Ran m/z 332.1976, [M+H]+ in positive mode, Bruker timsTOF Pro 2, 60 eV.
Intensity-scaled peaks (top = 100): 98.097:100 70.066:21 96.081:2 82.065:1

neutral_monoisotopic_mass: 331.1896. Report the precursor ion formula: C18H26N3O3+. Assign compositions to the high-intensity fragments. 98.097 C6H12N+, 70.066 C4H8N+. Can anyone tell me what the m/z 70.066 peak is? C4H8N+. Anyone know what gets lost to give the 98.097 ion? C12H14N2O3. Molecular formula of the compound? C18H25N3O3. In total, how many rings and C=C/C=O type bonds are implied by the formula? 8. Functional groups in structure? amide, tertiary amine, benzene ring, piperidine, morpholine. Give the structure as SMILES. CN1CCCCC1C(=O)Nc1cccc(C(=O)N2CCOCC2)c1.
